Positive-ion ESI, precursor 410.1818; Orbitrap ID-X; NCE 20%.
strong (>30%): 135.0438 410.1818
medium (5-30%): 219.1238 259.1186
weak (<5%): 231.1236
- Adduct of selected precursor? [M+H]+
- What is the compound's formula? C21H23N5O4
- Formula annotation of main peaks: 259.1186 C13H15N4O2+; 219.1238 C11H15N4O+; 135.0438 C8H7O2+
- Structurally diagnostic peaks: 135.0438 = methylenedioxybenzyl or methoxybenzoyl
- IHD? 13
- Tentative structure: Cc1cc(C)n(-c2nc(C)c(C)c(=O)n2CC(=O)NCc2ccc3c(c2)OCO3)n1
